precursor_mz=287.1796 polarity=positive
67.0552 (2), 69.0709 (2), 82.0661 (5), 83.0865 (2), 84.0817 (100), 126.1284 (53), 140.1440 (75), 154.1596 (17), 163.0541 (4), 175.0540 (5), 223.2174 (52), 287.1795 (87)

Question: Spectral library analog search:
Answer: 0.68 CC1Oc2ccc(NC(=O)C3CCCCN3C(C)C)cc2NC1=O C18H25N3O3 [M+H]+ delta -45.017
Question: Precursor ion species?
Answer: [M+H]+
Question: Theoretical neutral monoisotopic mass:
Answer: 286.1715
Question: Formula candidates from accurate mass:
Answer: C14H26N2O2S (+2.9 ppm), C19H23FO (-3.4 ppm), C16H24F2O2 (-7.4 ppm); 13 CHNOPSFCl formulas within 10 ppm
Question: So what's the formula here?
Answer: C14H26N2O2S
Question: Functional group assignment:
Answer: nitrile, sulfonamide, piperidine
Question: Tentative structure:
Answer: C1(C(C)(C)C)CCCN(S(=O)(=O)CC(C)(C)C#N)C1
Question: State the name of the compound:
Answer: 3-[(3-tert-butylpiperidin-1-yl)sulfonyl]-2,2-dimethylpropanenitrile
Question: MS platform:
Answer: Bruker timsTOF Pro 2
Question: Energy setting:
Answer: stepped 20/40/60 eV
Question: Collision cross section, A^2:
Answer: 165.9
